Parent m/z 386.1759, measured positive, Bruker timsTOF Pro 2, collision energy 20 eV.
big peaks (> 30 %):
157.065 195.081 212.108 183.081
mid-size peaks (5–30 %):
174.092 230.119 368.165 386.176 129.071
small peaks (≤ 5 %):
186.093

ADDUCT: [M+H]+
NEUTRAL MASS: 385.1678
PRECURSOR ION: C25H24NO3+
FORMULA: C25H23NO3
GROUPS: carboxylic acid, amide, benzene ring
SMILES: C12c3ccccc3CC1C2C(=O)NCC(Cc1ccc2ccccc2c1)C(=O)O
